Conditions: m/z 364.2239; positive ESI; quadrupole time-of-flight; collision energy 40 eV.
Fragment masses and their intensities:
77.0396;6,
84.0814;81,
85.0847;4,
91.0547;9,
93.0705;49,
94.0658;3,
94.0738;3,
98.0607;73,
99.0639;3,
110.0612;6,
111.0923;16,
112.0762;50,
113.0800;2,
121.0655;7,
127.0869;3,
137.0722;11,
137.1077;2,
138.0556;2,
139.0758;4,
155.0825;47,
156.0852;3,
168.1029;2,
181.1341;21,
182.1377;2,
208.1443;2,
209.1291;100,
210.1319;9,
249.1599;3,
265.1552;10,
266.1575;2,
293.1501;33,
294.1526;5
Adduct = [M+H]+
Formula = C19H29N3O4
Smiles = O=C(O)C1CC2CC(NC(=O)C3CCCN(C(=O)N4CCCC4)C3)C2C1
Name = rac-(1R,5R,6R)-6-[1-(pyrrolidine-1-carbonyl)piperidine-3-amido]bicyclo[3.2.0]heptane-3-carboxylic acid
